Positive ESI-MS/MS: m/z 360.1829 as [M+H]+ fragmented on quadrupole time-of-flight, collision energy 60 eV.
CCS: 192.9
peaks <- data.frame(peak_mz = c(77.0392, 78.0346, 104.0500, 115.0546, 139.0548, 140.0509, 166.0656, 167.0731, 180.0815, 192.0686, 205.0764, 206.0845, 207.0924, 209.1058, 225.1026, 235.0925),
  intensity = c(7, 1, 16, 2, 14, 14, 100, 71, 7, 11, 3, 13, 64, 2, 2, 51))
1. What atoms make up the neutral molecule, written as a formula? C21H21N5O
2. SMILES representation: Cc1nc2cc(C(=O)NCCCn3cccn3)ccc2n1-c1ccccc1
